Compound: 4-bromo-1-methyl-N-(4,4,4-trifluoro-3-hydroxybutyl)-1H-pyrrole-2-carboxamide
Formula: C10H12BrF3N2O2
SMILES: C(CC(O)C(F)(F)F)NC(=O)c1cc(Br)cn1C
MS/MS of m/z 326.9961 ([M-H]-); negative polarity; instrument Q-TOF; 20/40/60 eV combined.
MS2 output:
peak_list <- data.frame(mass_to_charge = c(68.9961, 200.9674, 256.9928, 326.9955),
  ab = c(9, 100, 10, 13))
CCS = 159.3
